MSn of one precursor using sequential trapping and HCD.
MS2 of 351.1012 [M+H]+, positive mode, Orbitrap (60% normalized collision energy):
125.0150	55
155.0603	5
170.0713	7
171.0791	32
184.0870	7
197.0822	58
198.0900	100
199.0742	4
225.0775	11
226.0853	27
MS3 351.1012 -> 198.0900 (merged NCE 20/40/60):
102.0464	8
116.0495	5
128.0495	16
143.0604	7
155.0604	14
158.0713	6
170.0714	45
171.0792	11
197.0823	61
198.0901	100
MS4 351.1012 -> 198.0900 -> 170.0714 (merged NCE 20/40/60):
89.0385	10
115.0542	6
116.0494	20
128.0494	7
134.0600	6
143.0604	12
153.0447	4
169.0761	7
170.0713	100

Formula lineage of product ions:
C19H16ClN4O+ -(C8H6ClO)-> C11H10N4+ -(CH2N)-> C10H8N3+
Q: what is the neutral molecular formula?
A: C19H15ClN4O
Q: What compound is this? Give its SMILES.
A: Nc1n[nH]c2cc(-c3ccc(=O)n(Cc4cccc(Cl)c4)c3)ccc12
